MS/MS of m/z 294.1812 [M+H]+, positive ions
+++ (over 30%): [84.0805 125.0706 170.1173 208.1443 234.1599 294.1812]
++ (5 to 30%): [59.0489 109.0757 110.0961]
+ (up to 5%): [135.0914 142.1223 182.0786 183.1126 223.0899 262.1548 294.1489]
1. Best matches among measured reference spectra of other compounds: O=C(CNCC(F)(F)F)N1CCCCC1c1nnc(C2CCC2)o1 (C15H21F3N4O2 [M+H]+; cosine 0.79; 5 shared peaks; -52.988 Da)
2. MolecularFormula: C15H23N3O3
3. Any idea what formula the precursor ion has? C15H24N3O3+
4. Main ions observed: 234.1599 C13H20N3O+; 208.1443 C11H18N3O+; 170.1173 C9H16NO2+; 125.0706 C6H9N2O+; 110.0961 C7H12N+; 109.0757 C6H9N2+; 84.0805 C5H10N+; 59.0489 C3H7O+
5. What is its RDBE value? 6
6. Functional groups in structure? amide, methoxy, piperidine
7. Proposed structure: COC(C)C(=O)N1CCCCC1c1nnc(C2CCC2)o1
8. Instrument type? Orbitrap ID-X
9. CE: NCE 15%
